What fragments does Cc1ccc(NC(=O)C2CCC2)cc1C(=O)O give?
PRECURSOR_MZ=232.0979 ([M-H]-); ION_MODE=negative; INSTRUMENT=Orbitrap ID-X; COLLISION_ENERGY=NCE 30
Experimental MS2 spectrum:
High: 188.108
Mid: 106.066,160.076
Low: 98.061,232.098
